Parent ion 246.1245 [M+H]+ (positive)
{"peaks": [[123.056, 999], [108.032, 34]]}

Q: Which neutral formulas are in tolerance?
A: C13H15N3O2 (+3.3 ppm), C11H20NO3P (-3.5 ppm), C12H20ClNO2 (-4.2 ppm); 10 CHNOPSFCl formulas within 10 ppm
Q: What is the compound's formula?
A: C13H15N3O2
Q: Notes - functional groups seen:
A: amide; methoxy; benzene ring; pyrazole
Q: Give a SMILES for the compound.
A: CCc1cc(C(=O)Nc2ccccc2OC)[nH]n1
Q: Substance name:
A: 3-ethyl-N-(2-methoxyphenyl)-1H-pyrazole-5-carboxamide
Q: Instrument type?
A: Bruker timsTOF Pro 2
Q: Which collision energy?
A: 40 eV
Q: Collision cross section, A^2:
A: 153.2
